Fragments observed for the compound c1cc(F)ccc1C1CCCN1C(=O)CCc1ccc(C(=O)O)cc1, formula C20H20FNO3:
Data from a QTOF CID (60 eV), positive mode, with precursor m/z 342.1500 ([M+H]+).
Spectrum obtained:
+++, >30% | 109.0454 [C7H6F+]
++, 5-30% | 103.0550 105.0705 149.0766 [C10H10F+] 134.0531 [C9H7F+] 77.0394 107.0499 131.0495 [C9H7O+] 129.0703 [C10H9+] 79.0551 128.0624 [C10H8+] 147.0607 [C10H8F+] 135.0447 133.0453 [C9H6F+]
+, <5% | 83.0296 127.0548 121.0449 [C8H6F+] 149.0608 146.0538 [C10H7F+]
CCS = 184.0
